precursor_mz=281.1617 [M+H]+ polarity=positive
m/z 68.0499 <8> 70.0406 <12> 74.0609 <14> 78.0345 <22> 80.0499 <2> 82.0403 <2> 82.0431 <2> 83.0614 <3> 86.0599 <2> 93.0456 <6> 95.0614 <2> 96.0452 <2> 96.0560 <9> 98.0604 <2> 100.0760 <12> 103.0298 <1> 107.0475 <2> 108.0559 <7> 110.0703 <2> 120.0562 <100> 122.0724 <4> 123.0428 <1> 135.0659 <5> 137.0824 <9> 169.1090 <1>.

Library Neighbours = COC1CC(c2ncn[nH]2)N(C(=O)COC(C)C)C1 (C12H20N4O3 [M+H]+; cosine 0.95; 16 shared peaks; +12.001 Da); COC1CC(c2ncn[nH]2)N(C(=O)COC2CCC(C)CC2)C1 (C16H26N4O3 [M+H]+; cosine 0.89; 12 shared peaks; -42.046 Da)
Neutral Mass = 280.1535
Formula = C13H20N4O3
Fragments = 137.0824 C6H9N4+, 120.0562 C6H6N3+, 100.0760 C5H10NO+, 96.0560 C4H6N3+, 78.0345 C5H4N+, 74.0609 C3H8NO+, 70.0406 C2H4N3+, 68.0499 C4H6N+
Groups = amide; methoxy; pyrrolidine
Smiles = COC1CC(c2ncn[nH]2)N(C(=O)COCC2CC2)C1
Name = 2-(cyclopropylmethoxy)-1-[(2S,4R)-4-methoxy-2-(1H-1,2,4-triazol-5-yl)pyrrolidin-1-yl]ethan-1-one
Instrument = Bruker timsTOF Pro 2
Collision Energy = 60 eV
Ccs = 163.9
